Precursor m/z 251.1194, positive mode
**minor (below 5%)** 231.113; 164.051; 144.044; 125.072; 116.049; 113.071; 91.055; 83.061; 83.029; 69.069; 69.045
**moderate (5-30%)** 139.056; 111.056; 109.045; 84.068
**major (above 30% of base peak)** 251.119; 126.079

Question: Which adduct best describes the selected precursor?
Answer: [M+H]+
Question: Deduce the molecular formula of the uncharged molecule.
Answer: C13H15FN2O2
Question: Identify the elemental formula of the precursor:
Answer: C13H16FN2O2+
Question: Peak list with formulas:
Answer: 139.056 C8H8FO+, 126.079 C6H10N2O+, 84.068 C4H8N2+
Question: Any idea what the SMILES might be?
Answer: Cc1cc(F)ccc1OCc1nnc(C(C)C)o1
Question: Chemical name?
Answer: 2-[(4-fluoro-2-methylphenoxy)methyl]-5-(propan-2-yl)-1,3,4-oxadiazole
Question: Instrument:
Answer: Bruker timsTOF Pro 2
Question: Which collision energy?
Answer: 20/40/60 eV combined
Question: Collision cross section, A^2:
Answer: 159.4
